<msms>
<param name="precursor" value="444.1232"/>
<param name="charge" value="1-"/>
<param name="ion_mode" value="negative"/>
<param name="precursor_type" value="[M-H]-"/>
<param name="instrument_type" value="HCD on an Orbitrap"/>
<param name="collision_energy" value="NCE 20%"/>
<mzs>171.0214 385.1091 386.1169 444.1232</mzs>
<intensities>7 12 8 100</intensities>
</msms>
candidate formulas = C23H24ClNO6 (+2.8 ppm), C27H18F3NO2 (+3.4 ppm), C16H18F3N7O5 (-3.8 ppm), C19H28ClF4NS2 (+3.8 ppm); 124 CHNOPSFCl formulas within 5 ppm
formula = C23H24ClNO6
fragments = 386.1169 C21H21ClNO4-; 385.1091 C21H20ClNO4-; 171.0214 C8H8ClO2-
rdbe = 12
smiles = CCOc1cc(C2C3=C(CCCC3=O)NC3=C2C(=O)CCC3)cc(Cl)c1OCC(=O)O
